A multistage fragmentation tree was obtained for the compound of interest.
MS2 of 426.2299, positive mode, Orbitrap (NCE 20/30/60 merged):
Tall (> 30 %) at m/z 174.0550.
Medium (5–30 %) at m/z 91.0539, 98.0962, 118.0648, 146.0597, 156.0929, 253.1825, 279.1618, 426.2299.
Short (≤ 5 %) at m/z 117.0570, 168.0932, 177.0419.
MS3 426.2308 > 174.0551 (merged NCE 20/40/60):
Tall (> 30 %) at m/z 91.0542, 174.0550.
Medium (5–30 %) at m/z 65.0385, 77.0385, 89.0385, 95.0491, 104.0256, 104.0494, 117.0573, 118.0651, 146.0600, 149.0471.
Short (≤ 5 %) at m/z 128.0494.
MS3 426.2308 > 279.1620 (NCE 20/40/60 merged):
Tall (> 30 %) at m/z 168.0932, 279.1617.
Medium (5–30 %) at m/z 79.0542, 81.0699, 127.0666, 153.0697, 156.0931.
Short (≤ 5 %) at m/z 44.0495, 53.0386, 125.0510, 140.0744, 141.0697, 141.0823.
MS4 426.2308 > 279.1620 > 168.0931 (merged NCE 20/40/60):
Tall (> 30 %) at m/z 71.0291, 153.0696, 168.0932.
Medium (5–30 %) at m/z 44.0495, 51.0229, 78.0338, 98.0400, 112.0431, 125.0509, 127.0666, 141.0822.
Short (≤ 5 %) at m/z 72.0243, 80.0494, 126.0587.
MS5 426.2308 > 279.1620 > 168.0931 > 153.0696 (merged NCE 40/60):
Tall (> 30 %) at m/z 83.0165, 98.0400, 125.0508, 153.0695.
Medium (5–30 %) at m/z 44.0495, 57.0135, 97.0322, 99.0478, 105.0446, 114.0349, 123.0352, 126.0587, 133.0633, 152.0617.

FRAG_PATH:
C23H29FN5O2+ -(C13H21FN4)-> C10H8NO2+
C23H29FN5O2+ -(C9H9NO)-> C14H20FN4O+ -(C6H9NO)-> C8H11FN3+ -(CH3)-> C7H8FN3+
Name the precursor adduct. [M+H]+. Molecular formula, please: C23H28FN5O2. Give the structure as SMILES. CCc1ncnc(N(C)CC2CCN(C(=O)c3[nH]c4ccccc4c3OC)CC2)c1F.
